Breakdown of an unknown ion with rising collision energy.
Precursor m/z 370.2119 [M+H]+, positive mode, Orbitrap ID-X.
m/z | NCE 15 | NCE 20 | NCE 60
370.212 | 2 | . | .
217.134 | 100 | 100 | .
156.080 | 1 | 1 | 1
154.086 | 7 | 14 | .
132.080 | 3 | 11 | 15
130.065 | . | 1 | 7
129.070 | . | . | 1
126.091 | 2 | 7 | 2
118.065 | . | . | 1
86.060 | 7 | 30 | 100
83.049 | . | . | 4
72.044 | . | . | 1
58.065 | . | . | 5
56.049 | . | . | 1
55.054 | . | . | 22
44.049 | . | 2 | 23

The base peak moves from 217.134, C13H17N2O+, at the lowest energy to 86.060, C4H8NO+, at the highest.
FRAGMENTS	217.134 C13H17N2O+; 154.086 C8H12NO2+; 132.080 C9H10N+; 86.060 C4H8NO+; 55.054 C4H7+; 44.049 C2H6N+
FORMULA	C21H27N3O3
SMILES	C1(Cc2c[nH]c3ccccc23)COCCN1C(=O)C(C)NC(=O)C1CCC1
